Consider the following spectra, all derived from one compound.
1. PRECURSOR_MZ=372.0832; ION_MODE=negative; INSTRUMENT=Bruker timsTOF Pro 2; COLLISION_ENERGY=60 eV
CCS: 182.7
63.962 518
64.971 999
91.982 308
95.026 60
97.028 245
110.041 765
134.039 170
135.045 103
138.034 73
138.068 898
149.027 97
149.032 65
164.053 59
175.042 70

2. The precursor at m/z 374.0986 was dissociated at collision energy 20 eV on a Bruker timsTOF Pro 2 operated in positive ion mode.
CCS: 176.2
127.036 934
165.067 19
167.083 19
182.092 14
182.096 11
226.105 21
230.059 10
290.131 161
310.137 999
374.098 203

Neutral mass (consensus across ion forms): 373.0905 from 372.0832 as [M-H]-; 373.0913 from 374.0986 as [M+H]+
formula	C15H17F2N3O4S
fragments	from the [M-H]- precursor, 149.027 C5H9O3S-; 91.982 CH2NO2S-; 64.971 HO2S-; 63.962 O2S-
smiles	Cc1noc(C2CCC(CNS(=O)(=O)Cc3ccc(F)cc3F)O2)n1
